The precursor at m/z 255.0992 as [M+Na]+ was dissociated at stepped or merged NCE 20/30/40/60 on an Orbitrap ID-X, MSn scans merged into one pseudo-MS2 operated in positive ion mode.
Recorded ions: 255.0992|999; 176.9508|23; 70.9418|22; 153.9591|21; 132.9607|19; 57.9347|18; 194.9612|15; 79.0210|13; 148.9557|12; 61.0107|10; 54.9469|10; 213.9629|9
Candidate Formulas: C14H16O3 (+0.2 ppm), C12H18F2S (+1.1 ppm), C7H16N6OS (-2.8 ppm), C11H17FO4 (-4.8 ppm); 6 CHNOPSFCl formulas within 5 ppm
Formula: C14H16O3
